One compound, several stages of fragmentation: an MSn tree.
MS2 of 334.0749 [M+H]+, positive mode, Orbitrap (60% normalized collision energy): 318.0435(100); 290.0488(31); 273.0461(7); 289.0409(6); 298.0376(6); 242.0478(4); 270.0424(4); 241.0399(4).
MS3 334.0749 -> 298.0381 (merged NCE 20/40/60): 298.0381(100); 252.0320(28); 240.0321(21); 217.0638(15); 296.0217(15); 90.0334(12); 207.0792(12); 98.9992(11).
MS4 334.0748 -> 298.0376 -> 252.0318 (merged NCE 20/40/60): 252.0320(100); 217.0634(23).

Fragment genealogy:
C16H14ClFN3O2+ -(CH5F)-> C15H9ClN3O2+ -(CH2O2)-> C14H7ClN3+
Formula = C16H13ClFN3O2
Class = Benzodiazines
Smiles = COc1cc2ncnc(Nc3ccc(Cl)cc3F)c2cc1OC
